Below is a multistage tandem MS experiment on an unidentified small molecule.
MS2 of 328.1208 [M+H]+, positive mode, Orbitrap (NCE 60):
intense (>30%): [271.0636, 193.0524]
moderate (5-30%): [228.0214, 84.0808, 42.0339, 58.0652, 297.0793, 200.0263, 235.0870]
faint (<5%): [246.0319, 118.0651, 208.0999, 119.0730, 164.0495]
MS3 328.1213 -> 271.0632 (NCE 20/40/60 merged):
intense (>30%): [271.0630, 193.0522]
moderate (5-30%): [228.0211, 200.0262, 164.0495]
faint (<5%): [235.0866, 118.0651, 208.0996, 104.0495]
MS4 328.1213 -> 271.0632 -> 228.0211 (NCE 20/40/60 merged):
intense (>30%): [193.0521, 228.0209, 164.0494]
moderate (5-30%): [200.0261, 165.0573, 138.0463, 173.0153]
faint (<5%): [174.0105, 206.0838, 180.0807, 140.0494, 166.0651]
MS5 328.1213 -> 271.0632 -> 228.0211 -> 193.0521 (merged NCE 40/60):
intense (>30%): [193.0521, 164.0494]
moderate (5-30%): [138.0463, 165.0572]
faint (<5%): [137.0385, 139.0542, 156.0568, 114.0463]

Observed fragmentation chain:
C18H19ClN3O+ -(C3H7N)-> C15H12ClN2O+ -(C2H5N)-> C13H7ClNO+ -(Cl)-> C13H7NO+
1. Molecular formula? C18H18ClN3O
2. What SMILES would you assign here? c12ccc(Cl)cc1C(N1CCN(C)CC1)=Nc1ccccc1O2
3. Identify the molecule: loxapine
